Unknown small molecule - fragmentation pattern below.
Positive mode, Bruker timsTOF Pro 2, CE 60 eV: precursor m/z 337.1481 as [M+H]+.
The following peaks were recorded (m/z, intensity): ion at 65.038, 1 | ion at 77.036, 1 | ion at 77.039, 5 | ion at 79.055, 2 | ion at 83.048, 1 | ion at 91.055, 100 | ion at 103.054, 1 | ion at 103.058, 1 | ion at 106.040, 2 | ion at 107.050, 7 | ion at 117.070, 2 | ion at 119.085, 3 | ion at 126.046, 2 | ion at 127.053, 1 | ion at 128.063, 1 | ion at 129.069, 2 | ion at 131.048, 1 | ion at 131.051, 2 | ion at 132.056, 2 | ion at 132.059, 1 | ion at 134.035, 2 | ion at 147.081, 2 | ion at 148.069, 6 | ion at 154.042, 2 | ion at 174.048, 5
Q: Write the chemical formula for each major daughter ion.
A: 174.048 C6H6F2N3O+; 148.069 C5H8F2N3+; 119.085 C9H11+; 77.039 C6H5+
Q: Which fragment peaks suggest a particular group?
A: 77.039 = phenyl
Q: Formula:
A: C16H18F2N4O2
Q: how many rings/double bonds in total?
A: 9
Q: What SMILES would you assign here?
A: CC(NC(=O)Nc1ccn(CC(F)F)n1)C1COc2ccccc21
